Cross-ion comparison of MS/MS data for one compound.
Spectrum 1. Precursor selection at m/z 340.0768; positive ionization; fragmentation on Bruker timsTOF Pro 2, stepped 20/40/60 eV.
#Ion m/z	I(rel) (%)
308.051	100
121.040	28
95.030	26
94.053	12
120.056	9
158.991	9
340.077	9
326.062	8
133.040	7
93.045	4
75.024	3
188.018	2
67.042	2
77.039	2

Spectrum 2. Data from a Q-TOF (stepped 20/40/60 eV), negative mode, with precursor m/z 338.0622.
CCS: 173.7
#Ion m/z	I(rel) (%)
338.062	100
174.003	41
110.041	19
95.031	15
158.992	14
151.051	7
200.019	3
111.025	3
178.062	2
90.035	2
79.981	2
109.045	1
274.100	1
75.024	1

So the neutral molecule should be 339.0695 from 340.0768 as [M+H]+; 339.0695 from 338.0622 as [M-H]-.
Formula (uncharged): C14H14FN3O4S. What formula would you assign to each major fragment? from the [M+H]+ precursor, 308.051 C13H11FN3O3S+, 121.040 C6H5N2O+, 120.056 C6H6N3+, 95.030 C6H4F+, 94.053 C5H6N2+. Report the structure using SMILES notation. COC(=O)c1cc(C2CN(S(=O)(=O)c3cccc(F)c3)C2)n[nH]1.
